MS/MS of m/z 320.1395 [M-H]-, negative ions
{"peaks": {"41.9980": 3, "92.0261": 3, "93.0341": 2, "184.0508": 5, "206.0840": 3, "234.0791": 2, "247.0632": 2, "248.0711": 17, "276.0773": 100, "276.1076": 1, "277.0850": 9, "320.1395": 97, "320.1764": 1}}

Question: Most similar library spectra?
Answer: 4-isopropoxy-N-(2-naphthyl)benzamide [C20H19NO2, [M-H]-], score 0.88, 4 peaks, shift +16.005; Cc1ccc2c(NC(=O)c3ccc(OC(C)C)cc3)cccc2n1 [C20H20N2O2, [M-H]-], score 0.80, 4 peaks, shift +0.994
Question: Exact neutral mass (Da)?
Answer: 321.1477
Question: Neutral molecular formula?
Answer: C19H19N3O2
Question: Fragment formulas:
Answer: 277.0850 C16H11N3O2-; 276.0773 C16H10N3O2-; 184.0508 C10H6N3O-
Question: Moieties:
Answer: amide; benzene ring; pyrazole
Question: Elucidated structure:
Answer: CC(C)Oc1ccc(C(=O)Nc2cccc(-c3ccn[nH]3)c2)cc1
Question: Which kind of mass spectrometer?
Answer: Orbitrap ID-X
Question: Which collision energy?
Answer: NCE 20/45/60 merged
